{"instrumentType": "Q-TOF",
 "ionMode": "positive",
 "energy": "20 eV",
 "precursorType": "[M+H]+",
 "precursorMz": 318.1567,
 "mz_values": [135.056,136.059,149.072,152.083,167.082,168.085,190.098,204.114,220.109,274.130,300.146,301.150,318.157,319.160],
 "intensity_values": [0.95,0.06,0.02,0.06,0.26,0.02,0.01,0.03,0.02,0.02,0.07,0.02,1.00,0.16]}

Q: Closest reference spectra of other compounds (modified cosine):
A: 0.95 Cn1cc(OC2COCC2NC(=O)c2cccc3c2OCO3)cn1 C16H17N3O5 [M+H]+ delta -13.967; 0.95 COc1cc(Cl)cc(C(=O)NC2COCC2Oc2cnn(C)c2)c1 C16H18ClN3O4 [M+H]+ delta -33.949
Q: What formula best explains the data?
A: C15H19N5O3
Q: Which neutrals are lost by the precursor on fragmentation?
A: H2O (water) to 300.146
Q: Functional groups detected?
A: amide; pyrazole
Q: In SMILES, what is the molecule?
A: Cn1cc(OC2COCC2NC(=O)c2cc3n(n2)CCC3)cn1
